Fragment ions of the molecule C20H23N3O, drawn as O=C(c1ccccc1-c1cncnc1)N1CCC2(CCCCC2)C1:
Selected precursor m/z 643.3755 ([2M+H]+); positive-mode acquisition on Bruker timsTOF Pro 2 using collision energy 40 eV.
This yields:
[322.1920,999] = C20H24N3O+, [140.1439,144] = C9H18N+, [185.0711,41] = C11H9N2O+, [183.0549,38] = C11H7N2O+
